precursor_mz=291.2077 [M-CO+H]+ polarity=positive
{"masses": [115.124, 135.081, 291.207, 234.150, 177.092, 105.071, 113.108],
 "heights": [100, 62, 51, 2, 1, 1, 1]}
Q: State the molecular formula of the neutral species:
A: C18H26N2O3
Q: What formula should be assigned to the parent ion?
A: C17H27N2O2+
Q: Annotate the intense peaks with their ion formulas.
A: 135.081 C9H11O+; 115.124 C6H15N2+
Q: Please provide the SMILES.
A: c1cc(CCC(=O)N2CCCCC2CN(C)C)c2c(c1)OCO2
Q: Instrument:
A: Bruker timsTOF Pro 2
Q: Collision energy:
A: 20 eV
Q: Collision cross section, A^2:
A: 171.2
